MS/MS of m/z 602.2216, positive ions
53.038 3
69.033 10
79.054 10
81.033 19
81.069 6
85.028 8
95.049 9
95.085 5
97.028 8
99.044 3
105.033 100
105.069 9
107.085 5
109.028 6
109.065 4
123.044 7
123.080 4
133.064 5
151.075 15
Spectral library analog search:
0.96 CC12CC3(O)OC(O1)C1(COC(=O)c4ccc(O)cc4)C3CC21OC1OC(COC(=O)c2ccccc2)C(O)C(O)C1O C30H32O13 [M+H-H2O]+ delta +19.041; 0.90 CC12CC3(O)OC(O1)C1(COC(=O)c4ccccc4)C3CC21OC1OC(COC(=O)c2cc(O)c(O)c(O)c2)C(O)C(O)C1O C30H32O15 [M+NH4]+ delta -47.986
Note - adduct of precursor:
[M+NH4]+
Neutral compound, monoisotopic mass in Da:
584.1894
Which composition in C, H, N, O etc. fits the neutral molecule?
C30H32O12
Is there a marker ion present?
105.033 = benzoyl
What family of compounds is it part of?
Terpene glycosides
npclassifier:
Terpenoids > Monoterpenoids > Pinane monoterpenoids
Name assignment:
Benzoylpaeoniflorin
In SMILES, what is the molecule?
CC12CC3(O)OC(O1)C1(COC(=O)c4ccccc4)C3CC21OC1OC(COC(=O)c2ccccc2)C(O)C(O)C1O
From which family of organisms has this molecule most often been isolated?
Paeoniaceae
Instrument:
Orbitrap ID-X
Energy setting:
NCE 60
